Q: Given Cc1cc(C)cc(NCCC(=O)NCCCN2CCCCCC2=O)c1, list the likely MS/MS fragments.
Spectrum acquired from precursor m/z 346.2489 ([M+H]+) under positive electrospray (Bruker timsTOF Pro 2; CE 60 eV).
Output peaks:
Ion m/z:
91.055; 98.097; 105.070; 106.078; 107.086; 126.092; 134.097; 154.123
Height:
11; 71; 24; 12; 11; 45; 100; 43
annotation:
C7H7+; C6H12N+; C8H9+; C8H10+; C8H11+; C7H12NO+; C9H12N+; C9H16NO+
